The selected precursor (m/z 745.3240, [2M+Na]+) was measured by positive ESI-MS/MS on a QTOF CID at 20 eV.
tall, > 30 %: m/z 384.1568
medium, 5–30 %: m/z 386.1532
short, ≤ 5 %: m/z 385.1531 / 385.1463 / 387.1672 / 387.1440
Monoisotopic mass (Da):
361.1669
Which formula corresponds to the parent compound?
C18H24ClN5O
